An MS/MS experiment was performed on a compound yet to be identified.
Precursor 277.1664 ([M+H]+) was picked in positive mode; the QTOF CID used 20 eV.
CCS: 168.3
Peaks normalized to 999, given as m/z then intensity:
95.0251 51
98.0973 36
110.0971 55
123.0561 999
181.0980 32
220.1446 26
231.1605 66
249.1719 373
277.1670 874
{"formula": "C14H20N4O2", "smiles": "CCn1cc(C(=O)N2CC(=O)NC3CCCCC32)cn1"}
